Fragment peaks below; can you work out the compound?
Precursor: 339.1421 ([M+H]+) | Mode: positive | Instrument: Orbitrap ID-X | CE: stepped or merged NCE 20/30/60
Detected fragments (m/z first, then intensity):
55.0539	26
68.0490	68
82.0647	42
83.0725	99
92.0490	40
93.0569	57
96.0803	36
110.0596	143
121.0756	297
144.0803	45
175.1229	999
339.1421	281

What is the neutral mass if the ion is [M+H]+? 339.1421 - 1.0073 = 338.1348 Da.
Formula: C16H17F3N4O, -1.8 ppm, RDBE 9 (one of 28 candidates at 5 ppm).
Major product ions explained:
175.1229 C11H15N2+, loss of C5H3F3N2O
144.0803 C10H10N+, loss of C6H8F3N3O
121.0756 C7H9N2+, loss of C9H9F3N2O
110.0596 C6H8NO+, loss of C10H10F3N3
96.0803 C6H10N+, loss of C10H8F3N3O
92.0490 C6H6N+, loss of C10H12F3N3O
83.0725 C5H9N+, loss of C11H9F3N3O
82.0647 C5H8N+, loss of C11H10F3N3O
68.0490 C4H6N+, loss of C12H12F3N3O
Possible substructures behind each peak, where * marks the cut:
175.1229 *C1CCN(Cc2ccccn2)CC1
110.0596 *CN1CCC(O*)CC1
96.0803 *CN1CCC(*)CC1
92.0490 *Cc1ccccn1
Annotation: FC(F)(F)c1ccnc(OC2CCN(Cc3ccccn3)CC2)n1, C16H17F3N4O
